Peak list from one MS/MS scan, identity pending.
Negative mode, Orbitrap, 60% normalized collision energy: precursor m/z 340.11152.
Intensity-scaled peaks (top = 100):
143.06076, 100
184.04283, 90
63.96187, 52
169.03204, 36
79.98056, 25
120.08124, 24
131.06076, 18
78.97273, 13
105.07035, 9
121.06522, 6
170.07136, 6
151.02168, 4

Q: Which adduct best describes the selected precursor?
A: [M-H]-
Q: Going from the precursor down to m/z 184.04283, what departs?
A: C10H8N2
Q: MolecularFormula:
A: C18H19N3O2S
Q: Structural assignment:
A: S(=O)(=O)(c1cc(C)ccc1C)N1CC(c2nc3ccccc3[nH]2)C1
